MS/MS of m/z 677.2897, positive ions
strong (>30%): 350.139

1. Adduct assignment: [2M+Na]+
2. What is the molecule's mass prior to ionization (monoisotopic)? 327.1495
3. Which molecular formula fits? C17H18FN5O
4. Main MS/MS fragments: 350.139 C17H18FN5NaO+
5. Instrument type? Bruker timsTOF Pro 2
6. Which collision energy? stepped 20/40/60 eV
7. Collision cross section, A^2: 264.4
